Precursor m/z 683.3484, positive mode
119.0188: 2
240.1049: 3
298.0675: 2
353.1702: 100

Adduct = [2M+Na]+
Formula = C16H22N6O2
Fragments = 353.1702 C16H22N6NaO2+
Instrument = Bruker timsTOF Pro 2
Collision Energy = 60 eV
Ccs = 261.6
